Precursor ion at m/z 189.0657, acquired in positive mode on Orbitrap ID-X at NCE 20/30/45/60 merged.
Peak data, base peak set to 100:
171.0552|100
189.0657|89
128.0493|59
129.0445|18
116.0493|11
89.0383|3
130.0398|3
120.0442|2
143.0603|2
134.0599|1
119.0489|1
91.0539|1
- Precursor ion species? [M+H]+
- Which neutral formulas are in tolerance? C10H8N2O2 (-0.8 ppm), C7H12ClF3 (+2.5 ppm), C5H9ClN6 (+3.7 ppm)
- Formula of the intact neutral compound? C10H8N2O2
- For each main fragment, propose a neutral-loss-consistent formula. 171.0552 C10H7N2O+, 128.0493 C9H6N+
- Loss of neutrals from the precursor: H2O (water) to 171.0552
- Candidate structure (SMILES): Nc1c(C(=O)O)cnc2ccccc12
